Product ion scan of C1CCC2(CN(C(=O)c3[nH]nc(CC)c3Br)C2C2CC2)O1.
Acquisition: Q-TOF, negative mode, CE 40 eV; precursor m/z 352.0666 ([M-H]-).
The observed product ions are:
Ion m/z: 78.9192; 117.9292; 148.0519; 157.9480; 172.9715; 188.0832; 227.9782; 240.9963; 268.0093; 352.0685
int: 65; 23; 3; 4; 100; 4; 26; 6; 12; 69
